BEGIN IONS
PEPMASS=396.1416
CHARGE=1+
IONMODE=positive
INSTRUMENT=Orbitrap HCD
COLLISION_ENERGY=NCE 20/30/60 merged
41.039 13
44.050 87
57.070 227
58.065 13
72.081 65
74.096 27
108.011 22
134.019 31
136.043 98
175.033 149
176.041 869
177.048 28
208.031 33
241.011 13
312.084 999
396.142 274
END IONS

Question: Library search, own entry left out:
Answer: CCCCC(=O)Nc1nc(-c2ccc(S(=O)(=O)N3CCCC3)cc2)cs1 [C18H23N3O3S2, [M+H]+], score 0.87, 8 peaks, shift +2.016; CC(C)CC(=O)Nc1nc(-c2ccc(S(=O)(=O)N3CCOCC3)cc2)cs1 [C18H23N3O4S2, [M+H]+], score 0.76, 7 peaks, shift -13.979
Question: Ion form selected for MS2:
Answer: [M+H]+
Question: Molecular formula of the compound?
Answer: C18H25N3O3S2
Question: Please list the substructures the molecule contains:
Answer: amide; sulfonamide; benzene ring; thiazole
Question: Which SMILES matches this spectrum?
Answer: CCC(C)C(=O)Nc1nc(-c2ccc(S(=O)(=O)N(CC)CC)cc2)cs1
Question: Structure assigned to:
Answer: FASN-IN-1
